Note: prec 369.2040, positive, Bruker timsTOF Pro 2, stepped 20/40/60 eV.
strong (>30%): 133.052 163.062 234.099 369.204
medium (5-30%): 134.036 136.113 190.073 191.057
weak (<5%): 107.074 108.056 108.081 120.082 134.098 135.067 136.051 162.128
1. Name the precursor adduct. [M+H]+
2. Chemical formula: C19H24N6O2
3. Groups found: amide, aniline nitrogen, benzene ring, pyrazole, pyrimidine
4. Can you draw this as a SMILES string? CCN(CCNC(=O)Cn1cnc2c(cnn2C)c1=O)c1ccccc1C
